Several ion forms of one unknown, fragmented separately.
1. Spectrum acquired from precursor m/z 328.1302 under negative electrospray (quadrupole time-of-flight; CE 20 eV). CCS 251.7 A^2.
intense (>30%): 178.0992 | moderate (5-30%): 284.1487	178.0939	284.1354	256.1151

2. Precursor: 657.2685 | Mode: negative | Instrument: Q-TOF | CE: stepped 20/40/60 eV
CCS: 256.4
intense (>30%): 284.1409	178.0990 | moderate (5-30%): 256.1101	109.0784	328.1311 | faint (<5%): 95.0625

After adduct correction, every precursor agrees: 329.1375 from 328.1302 as [M-H]-; 329.1379 from 657.2685 as [2M-H]-.
1. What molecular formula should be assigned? C17H19N3O4
2. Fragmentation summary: from the [2M-H]- precursor, 328.1311 C17H18N3O4-, 284.1409 C16H18N3O2-, 256.1101 C14H14N3O2-, 178.0990 C9H12N3O-, 109.0784 C6H9N2-
3. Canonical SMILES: CCc1cc(C(=O)N2CCOc3ccccc3C2C(=O)O)n(C)n1
